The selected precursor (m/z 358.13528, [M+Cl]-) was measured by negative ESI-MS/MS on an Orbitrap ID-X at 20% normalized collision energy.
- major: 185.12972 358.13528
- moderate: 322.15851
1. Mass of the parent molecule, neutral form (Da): 323.1645
2. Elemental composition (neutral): C16H22FN3O3
3. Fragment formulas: 322.15851 C16H21FN3O3-, 185.12972 C9H17N2O2-
4. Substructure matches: urea, carbamate, benzene ring, aryl fluoride
5. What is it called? 3-(3-Ethylureido)cyclohexyl (4-fluorophenyl)carbamate
6. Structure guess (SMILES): CCNC(=O)NC1CCCC(OC(=O)Nc2ccc(F)cc2)C1
